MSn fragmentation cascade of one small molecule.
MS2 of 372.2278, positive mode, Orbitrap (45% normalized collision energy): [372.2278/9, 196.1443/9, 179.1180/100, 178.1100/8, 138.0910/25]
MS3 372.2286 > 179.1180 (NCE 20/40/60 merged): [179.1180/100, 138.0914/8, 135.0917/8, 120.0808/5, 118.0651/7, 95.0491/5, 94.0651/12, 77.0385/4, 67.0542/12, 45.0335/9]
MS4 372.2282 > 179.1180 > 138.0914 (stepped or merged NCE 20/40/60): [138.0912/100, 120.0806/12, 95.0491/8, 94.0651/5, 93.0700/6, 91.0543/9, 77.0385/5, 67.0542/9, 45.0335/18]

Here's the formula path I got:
C21H30N3O3+ -(C11H15NO2)-> C10H15N2O+ -(C2H3N)-> C8H12NO+
- Adduct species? [M+H]+
- Give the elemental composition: C21H29N3O3
- Proposed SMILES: Cc1nc2c(n1CCO)CCC(NC(=O)Cc1cccc(OC(C)C)c1)C2
